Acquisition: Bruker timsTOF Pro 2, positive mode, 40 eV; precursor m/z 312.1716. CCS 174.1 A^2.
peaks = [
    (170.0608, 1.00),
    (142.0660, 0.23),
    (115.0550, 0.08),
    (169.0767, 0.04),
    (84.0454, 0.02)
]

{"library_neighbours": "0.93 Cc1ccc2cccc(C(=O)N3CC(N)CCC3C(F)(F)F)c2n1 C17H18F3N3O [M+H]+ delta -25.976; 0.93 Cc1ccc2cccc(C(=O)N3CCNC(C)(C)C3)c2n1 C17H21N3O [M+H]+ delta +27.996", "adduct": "[M+H]+", "neutral_mass": "311.1634", "formula": "C18H21N3O2", "fragments": "170.0608 C11H8NO+, 169.0767 C11H9N2+, 142.0660 C10H8N+", "groups": "amide, lactam, benzene ring, pyridine", "smiles": "Cc1ccc2cccc(C(=O)NC3CCN(C(C)C)C3=O)c2n1"}
